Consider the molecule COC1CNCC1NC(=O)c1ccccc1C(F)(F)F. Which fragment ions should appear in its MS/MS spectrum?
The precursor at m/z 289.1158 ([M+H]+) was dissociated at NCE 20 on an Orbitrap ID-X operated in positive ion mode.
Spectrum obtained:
peak_list = [(68.0491, 47, "C4H6N+"), (100.0753, 10, "C5H10NO+"), (170.0409, 7, "C8H6F2NO+"), (173.0208, 6, "C8H4F3O+"), (190.0472, 2, "C8H7F3NO+"), (257.0894, 23, "C12H12F3N2O+"), (289.1159, 100, "C13H16F3N2O2+")]
